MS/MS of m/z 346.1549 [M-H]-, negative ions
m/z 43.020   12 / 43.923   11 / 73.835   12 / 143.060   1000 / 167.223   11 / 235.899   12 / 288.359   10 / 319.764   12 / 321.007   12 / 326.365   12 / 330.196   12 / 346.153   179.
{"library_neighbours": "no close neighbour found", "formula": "C21H21N3O2", "rdbe": "13", "name": "3-phenyl-N-{[(2R,3S)-2-phenyloxolan-3-yl]methyl}-1H-pyrazole-4-carboxamide", "smiles": "C1(CNC(=O)c2c[nH]nc2-c2ccccc2)CCOC1c1ccccc1", "instrument": "Bruker timsTOF Pro 2", "collision_energy": "40 eV", "ccs": "199.5"}
